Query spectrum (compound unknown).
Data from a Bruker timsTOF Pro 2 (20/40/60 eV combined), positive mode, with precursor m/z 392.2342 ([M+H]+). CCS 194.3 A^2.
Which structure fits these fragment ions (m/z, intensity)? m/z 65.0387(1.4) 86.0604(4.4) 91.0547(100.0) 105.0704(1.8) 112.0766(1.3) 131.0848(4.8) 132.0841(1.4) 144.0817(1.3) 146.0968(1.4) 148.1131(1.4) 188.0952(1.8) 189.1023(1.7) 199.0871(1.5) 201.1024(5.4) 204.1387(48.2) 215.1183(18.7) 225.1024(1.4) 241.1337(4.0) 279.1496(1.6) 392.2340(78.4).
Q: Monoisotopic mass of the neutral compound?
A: 391.2260
Q: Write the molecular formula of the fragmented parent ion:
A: C24H30N3O2+
Q: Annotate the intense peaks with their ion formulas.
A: 241.1337 C15H17N2O+, 215.1183 C13H15N2O+, 204.1387 C13H18NO+, 201.1024 C12H13N2O+, 131.0848 C10H11+, 91.0547 C7H7+, 86.0604 C4H8NO+
Q: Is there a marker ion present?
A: 91.0547 = benzyl/tropylium
Q: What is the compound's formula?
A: C24H29N3O2
Q: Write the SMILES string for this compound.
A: Cc1coc(-c2cc(NC(C)C3CN(Cc4ccccc4)CCO3)ccc2C)n1
Q: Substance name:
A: N-[1-(4-benzylmorpholin-2-yl)ethyl]-4-methyl-3-(4-methyl-1,3-oxazol-2-yl)aniline
